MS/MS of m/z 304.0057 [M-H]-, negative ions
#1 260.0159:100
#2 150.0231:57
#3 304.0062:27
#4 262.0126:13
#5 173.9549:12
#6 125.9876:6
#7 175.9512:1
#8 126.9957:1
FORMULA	C11H12ClNO5S
FRAGMENTS	260.0159 C10H11ClNO3S-, 173.9549 C6H3ClO2S-, 150.0231 C4H8NO3S-
SMILES	O=C(O)c1ccc(Cl)c(S(=O)(=O)N2CCOCC2)c1
INSTRUMENT	Bruker timsTOF Pro 2
COLLISION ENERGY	20 eV
CCS	165.1
